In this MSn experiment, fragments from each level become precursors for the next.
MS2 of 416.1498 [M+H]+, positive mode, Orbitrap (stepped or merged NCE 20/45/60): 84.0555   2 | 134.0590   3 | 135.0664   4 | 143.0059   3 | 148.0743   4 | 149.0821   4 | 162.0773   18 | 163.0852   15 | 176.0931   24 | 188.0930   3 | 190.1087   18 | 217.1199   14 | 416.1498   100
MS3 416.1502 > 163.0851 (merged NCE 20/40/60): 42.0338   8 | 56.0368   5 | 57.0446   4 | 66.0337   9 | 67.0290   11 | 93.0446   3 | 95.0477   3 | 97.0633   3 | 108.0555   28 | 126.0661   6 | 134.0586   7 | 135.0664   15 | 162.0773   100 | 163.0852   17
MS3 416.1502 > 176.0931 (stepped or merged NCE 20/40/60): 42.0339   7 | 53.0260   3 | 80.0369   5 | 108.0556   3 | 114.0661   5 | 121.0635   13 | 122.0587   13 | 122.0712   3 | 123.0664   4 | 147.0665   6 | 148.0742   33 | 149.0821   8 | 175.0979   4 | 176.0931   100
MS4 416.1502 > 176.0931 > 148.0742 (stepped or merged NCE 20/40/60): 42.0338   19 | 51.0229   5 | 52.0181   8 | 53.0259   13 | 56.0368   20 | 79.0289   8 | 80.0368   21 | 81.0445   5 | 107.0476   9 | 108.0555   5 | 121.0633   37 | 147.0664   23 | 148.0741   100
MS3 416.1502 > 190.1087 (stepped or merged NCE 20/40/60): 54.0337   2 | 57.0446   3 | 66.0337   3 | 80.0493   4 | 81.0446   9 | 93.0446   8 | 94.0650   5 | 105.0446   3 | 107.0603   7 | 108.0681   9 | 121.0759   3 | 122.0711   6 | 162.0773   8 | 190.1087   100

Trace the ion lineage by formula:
C18H22N7O3S+ -(C11H13N2O3S)-> C7H9N5+
C18H22N7O3S+ -(C10H12N2O3S)-> C8H10N5+ -(CH2N)-> C7H8N4+
C18H22N7O3S+ -(C9H10N2O3S)-> C9H12N5+
formula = C18H21N7O3S
smiles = CC(=O)Nc1ccc(S(=O)(=O)N2CCN(c3cnn4c(C)nnc4c3)CC2)cc1
name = N-{4-[(4-{3-METHYL-[1,2,4]TRIAZOLO[4,3-B]PYRIDAZIN-7-YL}PIPERAZIN-1-YL)SULFONYL]PHENYL}ACETAMIDE
